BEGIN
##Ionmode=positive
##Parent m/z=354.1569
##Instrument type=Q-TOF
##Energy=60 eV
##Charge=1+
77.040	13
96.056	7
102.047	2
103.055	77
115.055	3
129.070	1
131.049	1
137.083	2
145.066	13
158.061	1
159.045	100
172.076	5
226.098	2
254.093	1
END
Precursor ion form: [M+H]+
Formula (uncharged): C18H19N5O3
Top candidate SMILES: O=C(NC)C1Cn2c(C)nnc2CN1C(=O)c1cc2cc(C)ccc2o1
